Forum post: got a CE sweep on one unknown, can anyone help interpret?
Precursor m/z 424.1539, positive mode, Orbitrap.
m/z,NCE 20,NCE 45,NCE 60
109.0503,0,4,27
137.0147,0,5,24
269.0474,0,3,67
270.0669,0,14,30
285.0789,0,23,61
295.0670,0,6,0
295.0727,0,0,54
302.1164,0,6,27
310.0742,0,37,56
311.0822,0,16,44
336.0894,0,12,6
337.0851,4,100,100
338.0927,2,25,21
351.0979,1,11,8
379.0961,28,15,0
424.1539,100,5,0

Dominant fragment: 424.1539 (C22H23ClN5O2+) at low energy, 337.0851 (C18H14ClN4O+) at high energy.
1. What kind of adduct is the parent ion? [M+H]+
2. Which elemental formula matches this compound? C22H22ClN5O2
3. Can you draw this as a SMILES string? n12c(C)nnc1C(CC(=O)NCC)N=C(c1ccc(Cl)cc1)c1cc(OC)ccc1-2
